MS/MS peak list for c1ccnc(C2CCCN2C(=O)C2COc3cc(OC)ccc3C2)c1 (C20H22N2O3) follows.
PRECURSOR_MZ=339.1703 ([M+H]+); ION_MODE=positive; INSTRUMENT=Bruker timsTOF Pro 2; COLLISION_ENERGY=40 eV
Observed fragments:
Tall (over 30%): 80.0499, 132.0814, 149.1079, 163.0760 | Medium (5 to 30%): 70.0655, 117.0575, 120.0813, 130.0655, 135.0809, 137.0602, 147.0922 | Short (up to 5%): 103.0540, 105.0704, 106.0662, 134.0950, 203.1180
Ion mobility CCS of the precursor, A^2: 174.7
